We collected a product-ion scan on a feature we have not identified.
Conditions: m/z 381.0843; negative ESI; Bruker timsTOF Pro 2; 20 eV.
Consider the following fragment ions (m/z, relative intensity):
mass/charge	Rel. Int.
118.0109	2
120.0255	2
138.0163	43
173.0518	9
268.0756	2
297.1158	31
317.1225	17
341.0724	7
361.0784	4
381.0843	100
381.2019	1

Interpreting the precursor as [M-H]- gives M = 381.0843 + 1.0073, i.e. 382.0916 Da.
Exam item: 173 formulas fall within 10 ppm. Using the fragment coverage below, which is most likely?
C17H20FN2O3PS -0.1 ppm, 94%
C18H20ClFN2O2S -0.6 ppm, 94%
C16H16F2N4O3S +1.2 ppm, 100%
C12H21F3O8S +1.7 ppm, 92%
C13H17F3N4O4S -1.8 ppm, 100%
The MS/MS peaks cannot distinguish C16H16F2N4O3S from C13H17F3N4O4S. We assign C16H16F2N4O3S (+1.2 ppm error, RDBE 10).
Product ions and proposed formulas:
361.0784 C16H14FN4O3S-, loss of hydrogen fluoride (FH)
341.0724 C16H13N4O3S-, loss of F2H2
138.0163 C7H2F2N-, loss of C9H13N3O3S
Structural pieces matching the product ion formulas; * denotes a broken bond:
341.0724 *c1cc(C#N)cc(*)c1S(=O)(=O)NC1CCOC1c1cnn(CC)c1
138.0163 *c1c(F)cc(C#N)cc1F
Identified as CCn1cc(C2OCCC2NS(=O)(=O)c2c(F)cc(C#N)cc2F)cn1 (molecular formula C16H16F2N4O3S).
